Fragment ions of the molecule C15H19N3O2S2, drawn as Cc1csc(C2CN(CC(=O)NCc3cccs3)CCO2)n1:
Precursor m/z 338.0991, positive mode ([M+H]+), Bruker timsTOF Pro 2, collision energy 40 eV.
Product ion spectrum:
84.044	3	C4H6NO+
97.011	100	C5H5S+
99.006	5
126.038	19	C6H8NS+
169.080	2	C8H13N2S+
197.075	9	C9H13N2OS+
225.070	18	C10H13N2O2S+
CCS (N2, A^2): 176.8
